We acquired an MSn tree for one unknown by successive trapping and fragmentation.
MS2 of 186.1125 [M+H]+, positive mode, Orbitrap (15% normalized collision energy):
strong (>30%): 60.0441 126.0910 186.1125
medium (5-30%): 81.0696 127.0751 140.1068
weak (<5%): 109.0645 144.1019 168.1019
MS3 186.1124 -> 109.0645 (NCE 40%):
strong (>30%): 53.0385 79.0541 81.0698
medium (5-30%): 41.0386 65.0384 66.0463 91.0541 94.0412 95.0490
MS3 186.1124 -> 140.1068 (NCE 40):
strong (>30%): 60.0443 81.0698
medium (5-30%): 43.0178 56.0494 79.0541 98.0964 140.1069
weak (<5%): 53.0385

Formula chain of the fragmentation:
C9H16NO3+ -(C2H7NO2)-> C7H9O+
C9H16NO3+ -(CH2O2)-> C8H14NO+
Formula	C9H15NO3
Smiles	CC(=O)NC1CCC(C(=O)O)CC1
Name	4-acetamidocyclohexane-1-carboxylic acid
